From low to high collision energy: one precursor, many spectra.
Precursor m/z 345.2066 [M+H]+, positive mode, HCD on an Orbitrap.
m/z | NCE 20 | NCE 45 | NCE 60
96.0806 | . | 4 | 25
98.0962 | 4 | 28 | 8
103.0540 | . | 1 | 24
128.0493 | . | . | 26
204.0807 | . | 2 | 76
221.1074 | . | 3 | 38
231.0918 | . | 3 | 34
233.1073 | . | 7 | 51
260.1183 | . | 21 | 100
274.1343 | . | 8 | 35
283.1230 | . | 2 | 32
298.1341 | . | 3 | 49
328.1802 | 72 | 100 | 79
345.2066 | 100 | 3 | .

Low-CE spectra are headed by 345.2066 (C22H25N4+); high-CE spectra are headed by 260.1183 (C17H14N3+).
fragments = 328.1802 C22H22N3+, 298.1341 C20H16N3+, 283.1230 C20H15N2+, 274.1343 C18H16N3+, 260.1183 C17H14N3+, 233.1073 C16H13N2+, 231.0918 C16H11N2+, 221.1074 C15H13N2+
formula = C22H24N4
smiles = c1ccccc1-c1ncc(N2CCC(CN)CC2)nc1-c1ccccc1
name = 1-(5,6-DIPHENYL-2-PYRAZINYL)-4-PIPERIDINEMETHANAMINE
